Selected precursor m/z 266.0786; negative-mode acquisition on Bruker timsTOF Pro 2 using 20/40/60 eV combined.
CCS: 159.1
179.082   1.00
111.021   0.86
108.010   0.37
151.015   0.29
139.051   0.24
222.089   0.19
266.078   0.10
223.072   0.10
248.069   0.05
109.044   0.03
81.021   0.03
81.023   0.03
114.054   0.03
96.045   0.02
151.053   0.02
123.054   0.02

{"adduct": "[M-H]-", "formula": "C11H13N3O5", "precursor_ion": "C11H12N3O5-", "smiles": "O=C(O)CN(C(=O)Cn1ccc(=O)[nH]c1=O)C1CC1"}
